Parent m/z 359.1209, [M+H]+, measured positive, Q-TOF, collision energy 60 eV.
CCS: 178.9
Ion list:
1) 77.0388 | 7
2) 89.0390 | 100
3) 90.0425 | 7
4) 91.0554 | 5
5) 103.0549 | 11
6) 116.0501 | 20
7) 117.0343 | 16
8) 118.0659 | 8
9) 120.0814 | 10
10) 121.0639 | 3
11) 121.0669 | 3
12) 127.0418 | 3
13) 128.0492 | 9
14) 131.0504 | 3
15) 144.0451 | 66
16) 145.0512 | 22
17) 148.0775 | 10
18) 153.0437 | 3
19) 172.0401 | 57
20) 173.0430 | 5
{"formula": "C19H16F2N2O3", "groups": "amide; benzene ring; pyridine", "smiles": "c1(OC(F)F)ccccc1CCNC(=O)c1c[nH]c(=O)c2ccccc12"}
